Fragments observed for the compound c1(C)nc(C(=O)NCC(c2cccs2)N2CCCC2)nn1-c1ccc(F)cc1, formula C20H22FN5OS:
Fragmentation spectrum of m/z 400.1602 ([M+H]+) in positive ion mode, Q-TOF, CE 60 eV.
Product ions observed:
204.0575: 999 C10H7FN3O+
135.0363: 963
83.0303: 141
95.0301: 132 C6H4F+
311.0779: 70 C16H12FN4S+
222.0686: 63
123.0364: 62
163.0314: 53 C8H7N2S+
241.0366: 50
109.0115: 29
178.0783: 26 C9H9FN3+
